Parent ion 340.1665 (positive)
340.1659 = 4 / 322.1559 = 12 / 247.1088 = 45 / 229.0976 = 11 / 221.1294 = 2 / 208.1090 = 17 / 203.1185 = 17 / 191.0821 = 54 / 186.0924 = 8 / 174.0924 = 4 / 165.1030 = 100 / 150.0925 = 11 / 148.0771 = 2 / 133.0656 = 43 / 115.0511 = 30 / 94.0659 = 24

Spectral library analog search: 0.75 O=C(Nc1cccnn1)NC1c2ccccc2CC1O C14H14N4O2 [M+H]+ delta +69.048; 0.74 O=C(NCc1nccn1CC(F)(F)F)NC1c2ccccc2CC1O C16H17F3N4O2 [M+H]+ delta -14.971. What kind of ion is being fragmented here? [M+H]+. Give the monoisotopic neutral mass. 339.1583. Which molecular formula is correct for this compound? C19H21N3O3. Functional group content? amide; alcohol; urea; benzene ring. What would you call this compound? 3-({[(1R,2S)-2-hydroxy-2,3-dihydro-1H-inden-1-yl]carbamoyl}amino)-N-phenylpropanamide. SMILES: O=C(CCNC(=O)NC1c2ccccc2CC1O)Nc1ccccc1. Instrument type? Bruker timsTOF Pro 2. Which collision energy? 20 eV.
